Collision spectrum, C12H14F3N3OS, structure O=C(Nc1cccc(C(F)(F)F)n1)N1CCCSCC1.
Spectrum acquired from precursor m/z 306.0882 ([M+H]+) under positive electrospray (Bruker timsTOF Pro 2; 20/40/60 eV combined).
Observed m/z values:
Large (over 30%):
118.0693 / 169.0213 / 189.0278
Medium (5 to 30%):
119.0244 / 146.0217 / 306.0888
Small (up to 5%):
73.0114 / 90.0381 / 91.0298 / 101.0427 / 126.0153 / 144.0482 / 187.0321
